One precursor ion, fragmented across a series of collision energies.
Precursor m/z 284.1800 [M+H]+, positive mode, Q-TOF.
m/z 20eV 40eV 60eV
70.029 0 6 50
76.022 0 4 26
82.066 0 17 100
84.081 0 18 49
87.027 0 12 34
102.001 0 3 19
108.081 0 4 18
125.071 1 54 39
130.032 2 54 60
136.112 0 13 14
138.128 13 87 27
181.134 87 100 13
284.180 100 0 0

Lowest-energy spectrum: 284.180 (C14H26N3OS+) on top. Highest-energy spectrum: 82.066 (C5H8N+) on top.
What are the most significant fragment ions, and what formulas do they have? 181.134 C10H17N2O+; 138.128 C9H16N+; 136.112 C9H14N+; 130.032 C5H8NOS+; 125.071 C6H9N2O+; 108.081 C7H10N+; 102.001 C3H4NOS+; 87.027 C4H7S+. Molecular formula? C14H25N3OS. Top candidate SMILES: C1CC(NC(=O)N2CCSCC2)CCN1CC(=C)C.
